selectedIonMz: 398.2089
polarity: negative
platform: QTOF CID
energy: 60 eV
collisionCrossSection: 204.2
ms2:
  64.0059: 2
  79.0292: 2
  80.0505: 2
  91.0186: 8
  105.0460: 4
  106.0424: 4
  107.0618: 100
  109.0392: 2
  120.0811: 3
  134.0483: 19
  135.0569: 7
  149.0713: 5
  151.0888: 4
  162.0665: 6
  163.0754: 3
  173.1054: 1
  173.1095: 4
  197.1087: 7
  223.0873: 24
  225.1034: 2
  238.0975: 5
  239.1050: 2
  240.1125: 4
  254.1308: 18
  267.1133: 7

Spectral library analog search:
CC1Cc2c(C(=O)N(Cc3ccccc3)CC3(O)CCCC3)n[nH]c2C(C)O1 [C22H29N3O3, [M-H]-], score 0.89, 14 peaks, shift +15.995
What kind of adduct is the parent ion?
[M-H]-
Formula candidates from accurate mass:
C22H29N3O4 (+0.9 ppm), C19H30FN3O5 (-1.9 ppm), C21H34ClNO4 (-3.7 ppm), C13H34N7O3PS (-4.9 ppm), C14H34ClN7O2S (-5.4 ppm); 65 CHNOPSFCl formulas within 10 ppm
Determine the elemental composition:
C22H29N3O4
Any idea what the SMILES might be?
CC1Cc2c(C(=O)N(Cc3ccccc3)CC3(O)CCOCC3)n[nH]c2C(C)O1
